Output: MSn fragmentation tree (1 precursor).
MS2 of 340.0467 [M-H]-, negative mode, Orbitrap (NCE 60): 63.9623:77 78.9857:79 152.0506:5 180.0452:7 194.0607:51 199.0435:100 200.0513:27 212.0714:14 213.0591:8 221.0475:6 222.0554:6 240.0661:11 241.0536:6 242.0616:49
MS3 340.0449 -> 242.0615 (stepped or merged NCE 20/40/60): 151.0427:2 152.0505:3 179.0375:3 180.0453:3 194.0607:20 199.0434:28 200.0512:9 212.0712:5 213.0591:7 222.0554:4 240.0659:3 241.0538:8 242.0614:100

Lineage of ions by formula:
C15H12F2NO4S- -(CH3FO2S)-> C14H9FNO2-
What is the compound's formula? C15H13F2NO4S. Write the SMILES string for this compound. CC(=O)c1ccc(NS(C)(=O)=O)c(Oc2ccc(F)cc2F)c1.
